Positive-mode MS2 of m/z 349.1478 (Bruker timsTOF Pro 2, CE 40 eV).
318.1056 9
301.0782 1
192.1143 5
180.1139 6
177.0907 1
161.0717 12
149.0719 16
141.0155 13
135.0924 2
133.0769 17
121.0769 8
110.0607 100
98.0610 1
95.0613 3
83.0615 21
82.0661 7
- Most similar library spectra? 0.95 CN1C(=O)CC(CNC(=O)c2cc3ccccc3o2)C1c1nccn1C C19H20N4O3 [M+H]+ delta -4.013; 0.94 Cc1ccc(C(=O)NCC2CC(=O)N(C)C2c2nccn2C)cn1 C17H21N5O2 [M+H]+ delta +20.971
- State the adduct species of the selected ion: [M+H]+
- Possible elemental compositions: C17H18F2N4O2 (+2.1 ppm), C19H25ClN2S (-6.2 ppm), C14H24F4O3S (+6.6 ppm), C12H21FN6O3S (+7.3 ppm); 73 CHNOPSFCl formulas within 10 ppm
- So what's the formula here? C17H18F2N4O2
- Top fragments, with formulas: 318.1056 C16H14F2N3O2+, 141.0155 C7H3F2O+, 83.0615 C4H7N2+, 82.0661 C5H8N+
- Neutral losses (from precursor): CH5N (methylamine) to 318.1056
- Output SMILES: CN1C(=O)CC(CNC(=O)c2cccc(F)c2F)C1c1nccn1C
